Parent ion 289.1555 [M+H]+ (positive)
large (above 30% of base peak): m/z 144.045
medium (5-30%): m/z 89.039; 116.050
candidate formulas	C13H21FN2O4 (-1.1 ppm), C16H20N2O3 (+2.9 ppm), C10H22F2N2O5 (-5.0 ppm), C10H21N6O2P (+6.5 ppm); 21 CHNOPSFCl formulas within 10 ppm
formula	C16H20N2O3
fragments	144.045 C9H6NO+, 116.050 C8H6N+
smiles	COC(=O)C(CC(C)C)NC(=O)c1cc2ccccc2[nH]1
instrument	Bruker timsTOF Pro 2
collision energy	40 eV
ccs	170.6
